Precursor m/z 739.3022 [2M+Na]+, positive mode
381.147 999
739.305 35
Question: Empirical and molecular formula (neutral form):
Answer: C16H26N2O5S
Question: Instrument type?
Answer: Bruker timsTOF Pro 2
Question: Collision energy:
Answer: 20 eV
Question: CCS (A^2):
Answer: 264.8
